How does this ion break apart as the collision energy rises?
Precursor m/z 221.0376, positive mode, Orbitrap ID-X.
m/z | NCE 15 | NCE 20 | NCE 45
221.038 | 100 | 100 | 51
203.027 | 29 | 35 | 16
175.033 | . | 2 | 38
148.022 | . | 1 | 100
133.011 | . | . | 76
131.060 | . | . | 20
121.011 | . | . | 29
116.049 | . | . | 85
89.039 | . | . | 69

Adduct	[M+H]+
Fragments	203.027 C10H7N2OS+, 175.033 C9H7N2S+
Formula	C10H8N2O2S
Smiles	Nc1nc(C(=O)O)c(-c2ccccc2)s1
